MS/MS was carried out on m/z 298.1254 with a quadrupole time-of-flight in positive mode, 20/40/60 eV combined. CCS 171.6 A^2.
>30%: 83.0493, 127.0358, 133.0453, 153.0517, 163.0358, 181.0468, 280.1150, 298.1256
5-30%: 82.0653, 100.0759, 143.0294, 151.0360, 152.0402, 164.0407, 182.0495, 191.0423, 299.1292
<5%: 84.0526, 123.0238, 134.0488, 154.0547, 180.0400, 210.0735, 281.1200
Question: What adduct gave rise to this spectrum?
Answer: [M+H]+
Question: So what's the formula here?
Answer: C15H17F2NO3
Question: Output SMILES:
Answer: O=C(NCC1(O)CCOC1)C1CC1c1ccc(F)c(F)c1
